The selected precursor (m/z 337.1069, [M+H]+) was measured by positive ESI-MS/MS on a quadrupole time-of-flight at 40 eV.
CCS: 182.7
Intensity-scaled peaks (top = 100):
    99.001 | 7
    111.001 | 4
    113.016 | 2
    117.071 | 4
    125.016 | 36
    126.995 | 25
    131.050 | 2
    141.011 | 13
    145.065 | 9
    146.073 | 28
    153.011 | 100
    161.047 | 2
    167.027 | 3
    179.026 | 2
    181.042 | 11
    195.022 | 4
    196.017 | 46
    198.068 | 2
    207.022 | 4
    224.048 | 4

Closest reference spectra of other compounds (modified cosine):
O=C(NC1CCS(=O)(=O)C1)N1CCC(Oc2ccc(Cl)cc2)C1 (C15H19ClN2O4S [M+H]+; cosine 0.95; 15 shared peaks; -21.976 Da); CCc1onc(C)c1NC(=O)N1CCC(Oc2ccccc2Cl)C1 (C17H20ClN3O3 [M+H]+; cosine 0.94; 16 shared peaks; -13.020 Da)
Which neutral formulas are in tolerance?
C15H17ClN4O3 (+2.1 ppm), C10H23ClFN2O5P (-6.2 ppm), C16H12N6O3 (+7.5 ppm), C18H13FN4O2 (-7.8 ppm), C13H16ClF3N4O (+9.4 ppm); 92 CHNOPSFCl formulas within 10 ppm
From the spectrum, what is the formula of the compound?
C15H17ClN4O3
The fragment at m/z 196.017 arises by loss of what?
C6H11N3O
Inferred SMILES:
o1nc(CNC(=O)N2CCC(Oc3ccc(Cl)cc3)C2)nc1C
